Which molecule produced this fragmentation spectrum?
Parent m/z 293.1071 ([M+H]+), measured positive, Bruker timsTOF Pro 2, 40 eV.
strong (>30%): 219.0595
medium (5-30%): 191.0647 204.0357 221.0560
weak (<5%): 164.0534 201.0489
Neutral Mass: 292.0994
Precursor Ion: C13H17N4O2S+
Fragments: 219.0595 C11H11N2OS+; 204.0357 C10H8N2OS+; 201.0489 C11H9N2S+; 191.0647 C10H11N2S+
Formula: C13H16N4O2S
Rdbe: 8
Groups: amide, nitrile, urea, thioether, pyridine
Smiles: CNC(=O)NC(=O)C(C)Sc1nc(C)cc(C)c1C#N
